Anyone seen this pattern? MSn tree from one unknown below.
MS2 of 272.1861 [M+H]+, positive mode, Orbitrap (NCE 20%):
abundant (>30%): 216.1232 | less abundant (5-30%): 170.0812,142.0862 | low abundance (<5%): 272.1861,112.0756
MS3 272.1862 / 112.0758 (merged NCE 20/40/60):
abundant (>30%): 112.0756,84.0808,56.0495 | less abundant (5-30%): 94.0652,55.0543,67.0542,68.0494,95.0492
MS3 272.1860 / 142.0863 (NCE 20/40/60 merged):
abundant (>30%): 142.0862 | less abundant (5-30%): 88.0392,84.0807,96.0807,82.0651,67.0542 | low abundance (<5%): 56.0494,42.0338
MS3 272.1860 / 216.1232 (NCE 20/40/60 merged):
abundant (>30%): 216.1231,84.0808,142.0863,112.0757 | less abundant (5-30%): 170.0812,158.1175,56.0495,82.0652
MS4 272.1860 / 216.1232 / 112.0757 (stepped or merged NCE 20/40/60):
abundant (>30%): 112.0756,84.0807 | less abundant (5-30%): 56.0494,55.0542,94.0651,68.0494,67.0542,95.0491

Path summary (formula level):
C14H26NO4+, minus C8H16O3 gives C6H10NO+
C14H26NO4+, minus C7H14O2 gives C7H12NO2+
C14H26NO4+, minus C4H8 gives C10H18NO4+, minus C4H8O3 gives C6H10NO+
Give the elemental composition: C14H25NO4. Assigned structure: CCOC(=O)C1CCN(C(=O)COC(C)CC)CC1.
